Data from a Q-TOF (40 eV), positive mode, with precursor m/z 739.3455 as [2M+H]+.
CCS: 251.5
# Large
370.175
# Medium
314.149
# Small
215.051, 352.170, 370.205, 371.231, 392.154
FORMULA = C20H23N3O4
FRAGMENTS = 370.175 C20H24N3O4+, 314.149 C17H20N3O3+
SMILES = CCC(=O)N1CCCN(C(=O)c2cccc(NC(=O)c3ccco3)c2)CC1
